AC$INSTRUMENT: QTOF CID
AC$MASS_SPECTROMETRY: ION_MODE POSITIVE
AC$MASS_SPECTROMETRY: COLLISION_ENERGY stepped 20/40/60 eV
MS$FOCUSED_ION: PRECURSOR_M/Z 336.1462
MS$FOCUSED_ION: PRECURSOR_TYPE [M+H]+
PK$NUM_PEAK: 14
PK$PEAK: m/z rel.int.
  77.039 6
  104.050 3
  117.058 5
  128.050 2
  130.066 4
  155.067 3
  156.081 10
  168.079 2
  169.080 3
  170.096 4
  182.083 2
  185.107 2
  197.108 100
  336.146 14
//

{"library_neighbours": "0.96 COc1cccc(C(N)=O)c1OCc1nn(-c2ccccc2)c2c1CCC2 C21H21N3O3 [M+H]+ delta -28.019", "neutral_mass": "335.1382", "candidate_formulas": "C10H19ClFN9O (+1.2 ppm), C9H19FN9O2P (+1.8 ppm), C18H17N5O2 (+2.1 ppm), C9H23ClFN5O5 (+5.2 ppm), C10H24F2N3O5P (-9.7 ppm); 50 CHNOPSFCl formulas within 10 ppm", "formula": "C18H17N5O2", "precursor_ion": "C18H18N5O2+", "fragments": "197.108 C13H13N2+, 77.039 C6H5+", "name": "6-oxo-N-({1-phenyl-1H,4H,5H,6H-cyclopenta[c]pyrazol-3-yl}methyl)-1,6-dihydropyridazine-3-carboxamide", "smiles": "O=C(NCc1nn(-c2ccccc2)c2c1CCC2)c1ccc(=O)[nH]n1"}
